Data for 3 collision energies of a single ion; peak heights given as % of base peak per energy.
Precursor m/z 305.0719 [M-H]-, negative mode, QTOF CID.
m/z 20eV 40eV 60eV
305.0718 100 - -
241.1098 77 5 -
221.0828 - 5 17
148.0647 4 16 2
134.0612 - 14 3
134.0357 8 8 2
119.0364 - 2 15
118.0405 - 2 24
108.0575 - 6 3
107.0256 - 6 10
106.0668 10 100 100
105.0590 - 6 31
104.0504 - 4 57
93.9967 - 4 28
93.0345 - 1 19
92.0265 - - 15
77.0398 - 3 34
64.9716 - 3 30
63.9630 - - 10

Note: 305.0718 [C13H13N4O3S-] is the top peak at low CE, replaced by 106.0668 [C7H8N-] once the energy is high.
1. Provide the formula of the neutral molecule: C13H14N4O3S
2. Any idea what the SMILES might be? CNS(=O)(=O)c1ccc(C(=O)NCc2ncccn2)cc1
